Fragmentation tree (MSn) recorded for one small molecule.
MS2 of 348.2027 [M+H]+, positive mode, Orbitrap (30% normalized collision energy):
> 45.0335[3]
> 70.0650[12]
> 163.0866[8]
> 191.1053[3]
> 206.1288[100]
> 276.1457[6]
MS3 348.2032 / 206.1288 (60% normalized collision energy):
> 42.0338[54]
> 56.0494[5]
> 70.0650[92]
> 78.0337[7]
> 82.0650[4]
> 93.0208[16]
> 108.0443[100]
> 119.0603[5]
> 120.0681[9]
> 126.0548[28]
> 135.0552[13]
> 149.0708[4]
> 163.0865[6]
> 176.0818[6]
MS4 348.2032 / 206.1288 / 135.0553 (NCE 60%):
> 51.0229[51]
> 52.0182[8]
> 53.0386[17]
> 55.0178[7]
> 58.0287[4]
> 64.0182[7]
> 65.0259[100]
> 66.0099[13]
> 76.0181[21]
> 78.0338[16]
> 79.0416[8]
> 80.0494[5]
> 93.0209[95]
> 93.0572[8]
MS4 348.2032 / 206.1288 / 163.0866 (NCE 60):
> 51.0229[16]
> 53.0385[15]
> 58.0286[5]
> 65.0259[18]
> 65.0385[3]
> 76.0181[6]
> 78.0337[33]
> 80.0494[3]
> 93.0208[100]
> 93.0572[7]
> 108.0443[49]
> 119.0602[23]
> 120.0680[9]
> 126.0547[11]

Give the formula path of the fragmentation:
C17H26N5O3+, minus C6H10N2O2 gives C11H16N3O+, minus C4H9N gives C7H7N2O+
C17H26N5O3+, minus C6H10N2O2 gives C11H16N3O+, minus C2H5N gives C9H11N2O+
formula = C17H25N5O3
smiles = CCOC(C)c1noc(CN2CCN(c3cncc(OC)c3)CC2)n1
